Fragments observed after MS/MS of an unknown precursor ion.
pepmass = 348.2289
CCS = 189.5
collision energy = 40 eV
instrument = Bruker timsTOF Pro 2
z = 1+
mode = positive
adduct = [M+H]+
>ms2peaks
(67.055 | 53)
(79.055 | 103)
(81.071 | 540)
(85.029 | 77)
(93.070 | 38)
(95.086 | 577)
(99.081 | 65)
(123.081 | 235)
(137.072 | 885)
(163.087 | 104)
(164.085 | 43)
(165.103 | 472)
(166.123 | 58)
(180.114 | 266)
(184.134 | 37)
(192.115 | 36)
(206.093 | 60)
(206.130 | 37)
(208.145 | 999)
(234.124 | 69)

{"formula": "C19H29N3O3", "smiles": "CCOc1cccc(N2CCN(C(=O)CCC3CCC(C)O3)CC2)n1", "name": "1-[4-(6-ethoxypyridin-2-yl)piperazin-1-yl]-3-(5-methyloxolan-2-yl)propan-1-one"}
